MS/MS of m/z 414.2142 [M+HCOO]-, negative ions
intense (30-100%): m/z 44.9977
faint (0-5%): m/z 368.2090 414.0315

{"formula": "C20H27N5O2", "precursor_ion": "C21H28N5O4-", "fragments": "368.2090 C20H26N5O2-", "neutral_losses": "CH2O2 (formic acid from the adduct) to 368.2090", "rdbe": "10", "smiles": "CC(=O)NC1CCCN(C(=O)c2cc(C3CC3)nc3c2cnn3C(C)C)C1", "instrument": "Orbitrap ID-X", "collision_energy": "15% (normalized)"}
